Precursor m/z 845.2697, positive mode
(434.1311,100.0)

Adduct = [2M+Na]+
Formula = C19H20F3N3O4
Instrument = Bruker timsTOF Pro 2
Collision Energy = 20/40/60 eV combined
Ccs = 281.7
